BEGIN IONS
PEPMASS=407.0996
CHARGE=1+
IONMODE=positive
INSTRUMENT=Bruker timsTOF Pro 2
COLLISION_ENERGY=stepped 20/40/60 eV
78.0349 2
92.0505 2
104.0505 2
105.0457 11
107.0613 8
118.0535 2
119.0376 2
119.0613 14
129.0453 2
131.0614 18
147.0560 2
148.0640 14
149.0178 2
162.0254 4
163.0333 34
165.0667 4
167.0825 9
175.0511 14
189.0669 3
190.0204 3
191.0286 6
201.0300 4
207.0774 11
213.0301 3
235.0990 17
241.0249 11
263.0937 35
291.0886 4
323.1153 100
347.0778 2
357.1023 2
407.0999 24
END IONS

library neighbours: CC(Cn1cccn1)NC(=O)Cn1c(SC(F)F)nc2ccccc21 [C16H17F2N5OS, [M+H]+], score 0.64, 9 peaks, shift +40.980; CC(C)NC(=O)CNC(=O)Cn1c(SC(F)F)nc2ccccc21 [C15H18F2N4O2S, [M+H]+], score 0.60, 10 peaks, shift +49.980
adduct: [M+H]+
formula: C18H16F2N4O3S
precursor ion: C18H17F2N4O3S+
fragments: 323.1153 C17H15N4O3+, 241.0249 C10H7F2N2OS+, 207.0774 C10H11N2O3+
smiles: COC(=O)C(NC(=O)Cn1c(SC(F)F)nc2ccccc21)c1ccccn1
